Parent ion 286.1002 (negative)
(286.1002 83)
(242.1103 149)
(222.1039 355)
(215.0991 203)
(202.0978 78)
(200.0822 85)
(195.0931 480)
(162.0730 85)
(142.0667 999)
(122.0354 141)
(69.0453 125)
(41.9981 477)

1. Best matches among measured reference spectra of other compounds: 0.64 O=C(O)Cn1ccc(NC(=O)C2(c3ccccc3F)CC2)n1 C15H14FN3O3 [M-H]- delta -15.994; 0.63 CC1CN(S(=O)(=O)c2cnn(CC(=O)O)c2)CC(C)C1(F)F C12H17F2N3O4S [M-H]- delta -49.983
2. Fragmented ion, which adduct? [M-H]-
3. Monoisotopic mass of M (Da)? 287.1081
4. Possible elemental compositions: C8H14FN9S (-0.7 ppm), C9H22ClN3O3S (+1.5 ppm), C9H20Cl2FN5 (-1.8 ppm), C12H15F2N3O3 (-2.3 ppm), C13H19FNO3P (-4.1 ppm); 16 CHNOPSFCl formulas within 5 ppm
5. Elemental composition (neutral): C12H15F2N3O3
6. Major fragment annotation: 242.1103 C11H14F2N3O-; 222.1039 C11H13FN3O-; 202.0978 C11H12N3O-; 200.0822 C11H10N3O-; 195.0931 C10H12FN2O-; 122.0354 C5H4N3O-; 69.0453 C3H5N2-; 41.9981 CNO-
7. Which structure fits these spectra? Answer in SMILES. O=C(O)Cn1cc(NC(=O)C2CCC(F)(F)CC2)cn1
8. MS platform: Orbitrap ID-X
9. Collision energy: NCE 30%
